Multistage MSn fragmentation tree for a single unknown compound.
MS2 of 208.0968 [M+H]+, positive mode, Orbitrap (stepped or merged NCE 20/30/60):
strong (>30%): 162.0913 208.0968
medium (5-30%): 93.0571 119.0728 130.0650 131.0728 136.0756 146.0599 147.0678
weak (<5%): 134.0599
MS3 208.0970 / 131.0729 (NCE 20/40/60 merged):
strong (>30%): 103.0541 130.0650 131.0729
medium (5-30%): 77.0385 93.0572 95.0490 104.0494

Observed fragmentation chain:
C11H14NO3+, minus C2H5O3 gives C9H9N+
Question: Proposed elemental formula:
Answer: C11H13NO3
Question: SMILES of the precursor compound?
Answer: COc1ccc2c(c1)NC(C(=O)O)CC2
